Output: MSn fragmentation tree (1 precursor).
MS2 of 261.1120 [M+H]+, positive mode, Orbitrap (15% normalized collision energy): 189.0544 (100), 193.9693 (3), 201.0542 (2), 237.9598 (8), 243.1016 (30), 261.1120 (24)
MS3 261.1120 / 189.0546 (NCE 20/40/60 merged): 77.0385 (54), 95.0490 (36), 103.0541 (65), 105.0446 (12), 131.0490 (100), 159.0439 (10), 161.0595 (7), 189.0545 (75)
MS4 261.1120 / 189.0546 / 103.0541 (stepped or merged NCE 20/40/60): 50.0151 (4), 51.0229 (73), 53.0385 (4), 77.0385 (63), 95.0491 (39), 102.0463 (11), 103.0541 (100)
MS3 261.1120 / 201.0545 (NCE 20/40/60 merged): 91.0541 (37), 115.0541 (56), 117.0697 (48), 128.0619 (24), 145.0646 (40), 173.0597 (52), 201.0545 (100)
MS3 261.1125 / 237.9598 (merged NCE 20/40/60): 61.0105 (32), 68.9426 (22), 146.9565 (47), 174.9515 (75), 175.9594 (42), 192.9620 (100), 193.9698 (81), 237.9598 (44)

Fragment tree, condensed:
C15H17O4+, minus C4H8O gives C11H9O3+, minus C3H2O3 gives C8H7+
C15H17O4+, minus C3H8O gives C12H9O3+
1. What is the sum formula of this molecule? C15H16O4
2. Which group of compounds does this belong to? Coumarins and derivatives
3. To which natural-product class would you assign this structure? Shikimates and Phenylpropanoids; Coumarins; Simple coumarins
4. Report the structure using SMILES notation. COc1ccc2ccc(=O)oc2c1CC(=O)C(C)C
5. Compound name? Isomeranzin
6. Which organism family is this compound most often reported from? Rutaceae
